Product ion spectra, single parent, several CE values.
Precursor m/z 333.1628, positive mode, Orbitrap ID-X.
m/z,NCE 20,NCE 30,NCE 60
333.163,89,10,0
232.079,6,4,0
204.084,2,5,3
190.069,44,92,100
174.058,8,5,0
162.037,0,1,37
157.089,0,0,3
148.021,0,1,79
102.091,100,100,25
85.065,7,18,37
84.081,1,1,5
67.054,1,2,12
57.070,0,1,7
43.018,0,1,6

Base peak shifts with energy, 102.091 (C5H12NO+) first, then 190.069 (C11H12NS+) at the top of the ramp.
Adduct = [M+H]+
Fragments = 190.069 C11H12NS+, 162.037 C9H8NS+, 148.021 C8H6NS+, 102.091 C5H12NO+, 85.065 C5H9O+, 67.054 C5H7+
Formula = C18H24N2O2S
Smiles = CCCn1cc(SCC(=O)NCC2CCCO2)c2ccccc21
